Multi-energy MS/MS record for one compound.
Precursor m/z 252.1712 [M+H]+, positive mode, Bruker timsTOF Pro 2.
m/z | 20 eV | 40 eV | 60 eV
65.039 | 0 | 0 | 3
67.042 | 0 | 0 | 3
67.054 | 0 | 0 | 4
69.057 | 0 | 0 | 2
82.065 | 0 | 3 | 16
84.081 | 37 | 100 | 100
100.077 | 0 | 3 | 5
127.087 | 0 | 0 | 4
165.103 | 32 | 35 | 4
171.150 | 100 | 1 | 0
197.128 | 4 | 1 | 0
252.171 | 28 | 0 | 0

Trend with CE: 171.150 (C9H19N2O+) dominant early, 84.081 (C5H10N+) dominant late.
Main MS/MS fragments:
171.150 C9H19N2O+; 165.103 C9H13N2O+; 84.081 C5H10N+; 82.065 C5H8N+
Best-fit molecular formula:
C13H21N3O2
Structure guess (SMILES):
C#CCNC(=O)N1CCCC1CN1CCOCC1
Name:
2-[(morpholin-4-yl)methyl]-N-(prop-2-yn-1-yl)pyrrolidine-1-carboxamide
